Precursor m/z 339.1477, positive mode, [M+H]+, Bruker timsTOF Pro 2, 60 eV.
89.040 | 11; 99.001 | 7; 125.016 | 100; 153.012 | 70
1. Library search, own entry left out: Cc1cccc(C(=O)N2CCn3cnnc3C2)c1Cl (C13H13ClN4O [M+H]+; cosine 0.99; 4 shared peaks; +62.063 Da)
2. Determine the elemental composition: C17H23ClN2O3
3. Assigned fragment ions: 153.012 C8H6ClO+; 125.016 C7H6Cl+; 89.040 C7H5+
4. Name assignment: 2-{[1-(4-chloro-3-methylbenzoyl)piperidin-4-yl](ethyl)amino}acetic acid
5. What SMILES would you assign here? CCN(CC(=O)O)C1CCN(C(=O)c2ccc(Cl)c(C)c2)CC1
